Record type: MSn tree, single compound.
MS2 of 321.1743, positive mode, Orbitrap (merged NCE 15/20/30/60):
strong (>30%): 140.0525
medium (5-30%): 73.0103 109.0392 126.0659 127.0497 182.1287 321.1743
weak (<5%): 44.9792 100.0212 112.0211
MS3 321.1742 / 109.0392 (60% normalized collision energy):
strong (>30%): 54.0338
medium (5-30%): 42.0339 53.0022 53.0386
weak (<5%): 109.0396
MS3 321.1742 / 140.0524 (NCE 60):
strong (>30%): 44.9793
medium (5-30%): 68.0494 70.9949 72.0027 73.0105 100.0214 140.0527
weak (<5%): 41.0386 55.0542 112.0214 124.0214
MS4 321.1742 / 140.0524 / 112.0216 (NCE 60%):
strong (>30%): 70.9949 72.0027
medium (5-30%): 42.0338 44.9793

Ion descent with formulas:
C16H25N4OS+, minus C11H20N2S gives C5H5N2O+
C16H25N4OS+, minus C9H15N3O gives C7H10NS+, minus C2H4 gives C5H6NS+
Selected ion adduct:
[M+H]+
Identify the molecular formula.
C16H24N4OS
Elucidated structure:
Cc1csc(C(C)(C)NC(=O)c2cc(C)n(C(C)(C)C)n2)n1
